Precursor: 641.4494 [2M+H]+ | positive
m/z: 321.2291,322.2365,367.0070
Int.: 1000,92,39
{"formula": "C17H28N4O2", "precursor_ion": "C34H57N8O4+", "fragments": "321.2291 C17H29N4O2+", "rdbe": "6", "instrument": "Bruker timsTOF Pro 2", "collision_energy": "20 eV", "ccs": "244.6"}
